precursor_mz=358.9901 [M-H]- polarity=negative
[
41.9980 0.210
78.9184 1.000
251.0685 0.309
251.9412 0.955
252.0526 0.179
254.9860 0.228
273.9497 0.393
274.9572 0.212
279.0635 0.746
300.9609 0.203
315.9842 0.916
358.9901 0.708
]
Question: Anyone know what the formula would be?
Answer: C13H9BrN6O2
Question: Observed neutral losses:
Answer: BrH (hydrogen bromide) to 279.0635
Question: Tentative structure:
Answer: Cn1cc(-c2noc(-c3cc(Br)cc4[nH]c(=O)[nH]c34)n2)cn1
Question: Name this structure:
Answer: 6-bromo-4-[3-(1-methyl-1H-pyrazol-4-yl)-1,2,4-oxadiazol-5-yl]-2,3-dihydro-1H-1,3-benzodiazol-2-one
Question: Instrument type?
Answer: Orbitrap ID-X
Question: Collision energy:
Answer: NCE 30%
